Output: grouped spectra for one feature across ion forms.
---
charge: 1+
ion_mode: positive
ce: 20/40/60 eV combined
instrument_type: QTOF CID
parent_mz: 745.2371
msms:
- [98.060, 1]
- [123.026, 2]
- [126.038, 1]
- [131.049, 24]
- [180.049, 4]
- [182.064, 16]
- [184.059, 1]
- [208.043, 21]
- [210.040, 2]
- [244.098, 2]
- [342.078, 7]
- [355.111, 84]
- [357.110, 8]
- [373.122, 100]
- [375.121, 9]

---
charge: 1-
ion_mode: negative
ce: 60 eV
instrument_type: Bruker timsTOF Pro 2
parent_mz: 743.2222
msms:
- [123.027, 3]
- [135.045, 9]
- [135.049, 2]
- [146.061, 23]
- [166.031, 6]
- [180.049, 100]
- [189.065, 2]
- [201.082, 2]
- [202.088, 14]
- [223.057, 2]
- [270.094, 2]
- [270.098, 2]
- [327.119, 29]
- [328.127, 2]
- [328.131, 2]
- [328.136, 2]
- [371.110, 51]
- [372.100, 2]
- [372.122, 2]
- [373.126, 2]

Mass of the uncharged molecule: 372.1149 from 745.2371 as [2M+H]+, 372.1147 from 743.2222 as [2M-H]-.
What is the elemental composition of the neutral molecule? C19H20N2O4S
Note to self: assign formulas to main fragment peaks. from the [2M+H]+ precursor, 373.122 C19H21N2O4S+; 355.111 C19H19N2O3S+; 208.043 C10H10NO2S+; 182.064 C9H12NOS+; 131.049 C9H7O+
Propose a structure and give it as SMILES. c1cc(CCNC(=O)C2CC(=O)N(C)C2c2cccs2)ccc1C(=O)O
